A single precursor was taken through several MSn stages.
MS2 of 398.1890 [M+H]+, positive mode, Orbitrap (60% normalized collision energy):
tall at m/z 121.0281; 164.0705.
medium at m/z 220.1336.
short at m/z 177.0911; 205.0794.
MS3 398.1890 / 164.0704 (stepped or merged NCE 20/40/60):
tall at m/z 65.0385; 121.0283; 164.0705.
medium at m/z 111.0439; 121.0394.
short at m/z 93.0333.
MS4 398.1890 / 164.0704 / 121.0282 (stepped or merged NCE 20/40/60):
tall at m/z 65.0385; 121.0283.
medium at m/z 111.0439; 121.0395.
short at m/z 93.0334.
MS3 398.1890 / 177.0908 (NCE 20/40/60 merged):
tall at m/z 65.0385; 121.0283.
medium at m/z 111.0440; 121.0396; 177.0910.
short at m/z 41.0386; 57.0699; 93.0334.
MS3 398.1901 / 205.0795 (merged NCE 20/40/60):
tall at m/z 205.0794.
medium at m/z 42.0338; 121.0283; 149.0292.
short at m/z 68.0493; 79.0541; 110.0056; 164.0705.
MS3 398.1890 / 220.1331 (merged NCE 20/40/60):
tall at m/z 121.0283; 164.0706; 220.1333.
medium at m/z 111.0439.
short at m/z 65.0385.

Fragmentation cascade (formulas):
C22H28N3O2S+, minus C13H18N2S gives C9H10NO2+, minus C2H5N gives C7H5O2+
C22H28N3O2S+, minus C11H15N3S gives C11H13O2+
C22H28N3O2S+, minus C11H15NO2 gives C11H13N2S+
C22H28N3O2S+, minus C9H10N2S gives C13H18NO2+
Formula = C22H27N3O2S
Smiles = C(C)CCOc1ccc(C(=O)NCCn2nc(C)c(-c3ccsc3)c2C)cc1
